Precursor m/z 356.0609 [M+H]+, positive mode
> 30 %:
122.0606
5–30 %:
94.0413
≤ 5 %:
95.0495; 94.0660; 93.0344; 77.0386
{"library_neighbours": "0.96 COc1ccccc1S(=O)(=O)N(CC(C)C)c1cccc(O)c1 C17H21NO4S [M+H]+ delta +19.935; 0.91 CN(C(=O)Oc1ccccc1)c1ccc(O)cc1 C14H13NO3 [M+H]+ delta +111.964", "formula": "C15H17NO5S2", "fragments": "122.0606 C7H8NO+; 94.0413 C6H6O+", "smiles": "C(C)(C)CN(c1cccc(O)c1)S(=O)(=O)c1cc(C(=O)O)cs1", "instrument": "Bruker timsTOF Pro 2", "collision_energy": "60 eV", "ccs": "177.5"}
